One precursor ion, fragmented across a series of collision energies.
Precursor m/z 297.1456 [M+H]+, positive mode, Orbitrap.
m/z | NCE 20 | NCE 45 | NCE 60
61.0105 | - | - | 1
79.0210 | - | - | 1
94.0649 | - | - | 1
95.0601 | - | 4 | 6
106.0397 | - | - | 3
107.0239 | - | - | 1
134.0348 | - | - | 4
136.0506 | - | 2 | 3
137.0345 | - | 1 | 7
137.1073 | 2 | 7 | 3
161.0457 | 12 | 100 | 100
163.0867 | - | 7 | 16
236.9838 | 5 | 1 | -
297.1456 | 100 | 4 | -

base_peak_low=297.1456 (C15H17N6O+); base_peak_high=161.0457 (C7H5N4O+)
Q: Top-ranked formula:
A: C15H16N6O
Q: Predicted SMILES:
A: O=C(Nc1ccc2ncnn2c1)c1c2c(nn1C)CCCC2
